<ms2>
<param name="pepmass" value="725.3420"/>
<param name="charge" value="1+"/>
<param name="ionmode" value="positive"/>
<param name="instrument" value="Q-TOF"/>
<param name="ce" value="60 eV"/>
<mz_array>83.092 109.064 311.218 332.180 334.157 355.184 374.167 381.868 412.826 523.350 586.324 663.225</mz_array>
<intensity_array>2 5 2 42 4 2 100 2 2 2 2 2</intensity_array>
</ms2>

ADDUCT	[2M+Na]+
FORMULA	C18H23F2N3O2
NAME	1-[1-(2,2-difluoroethyl)-1H-pyrazole-5-carbonyl]-2-(5-ethylfuran-2-yl)azepane
SMILES	C1CCCCN(C(=O)c2ccnn2CC(F)F)C1c1ccc(CC)o1
